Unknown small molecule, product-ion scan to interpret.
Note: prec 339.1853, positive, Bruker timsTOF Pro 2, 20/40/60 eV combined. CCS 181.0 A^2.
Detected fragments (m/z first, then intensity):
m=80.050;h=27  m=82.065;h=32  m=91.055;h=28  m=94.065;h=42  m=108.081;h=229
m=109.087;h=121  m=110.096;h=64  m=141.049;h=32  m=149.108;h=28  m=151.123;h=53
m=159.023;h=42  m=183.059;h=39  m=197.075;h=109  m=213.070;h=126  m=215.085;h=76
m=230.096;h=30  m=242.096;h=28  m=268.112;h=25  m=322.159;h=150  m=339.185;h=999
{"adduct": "[M+H]+", "formula": "C16H26N4O2S", "smiles": "CCc1nc(S(=O)(=O)N2CCC3CCC32CN)cn1CC1CC1"}
